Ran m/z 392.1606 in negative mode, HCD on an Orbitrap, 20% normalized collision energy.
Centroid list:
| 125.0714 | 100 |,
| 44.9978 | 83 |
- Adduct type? [M+Cl]-
- What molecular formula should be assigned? C17H23N7O2
- Canonical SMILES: Cc1n[nH]c(C)c1C1CCCN1c1ncnc2c1ncn2C(CO)CO
